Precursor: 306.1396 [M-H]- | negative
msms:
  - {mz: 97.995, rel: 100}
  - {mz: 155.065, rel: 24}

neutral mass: 307.1467
formula: C14H21N5OS
precursor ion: C14H20N5OS-
fragments: 155.065 C7H11N2S-, 97.995 C3H2N2S-
rdbe: 7
smiles: CC(NC(=O)Nc1ncc(C(C)(C)C)s1)c1cnn(C)c1
name: 3-(5-tert-butyl-1,3-thiazol-2-yl)-1-[1-(1-methyl-1H-pyrazol-4-yl)ethyl]urea
instrument: Bruker timsTOF Pro 2
collision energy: 40 eV
ccs: 182.8
